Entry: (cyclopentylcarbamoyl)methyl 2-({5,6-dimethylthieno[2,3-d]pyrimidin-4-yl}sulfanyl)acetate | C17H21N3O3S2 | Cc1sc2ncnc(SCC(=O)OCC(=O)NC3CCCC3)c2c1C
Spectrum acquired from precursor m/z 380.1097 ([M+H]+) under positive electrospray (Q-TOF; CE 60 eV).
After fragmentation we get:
# S (>30%)
163.0331 [C8H7N2S+], 209.0207 [C9H9N2S2+]
# M (5-30%)
136.0221, 168.9916
# W (<5%)
148.0095 [C7H4N2S+]
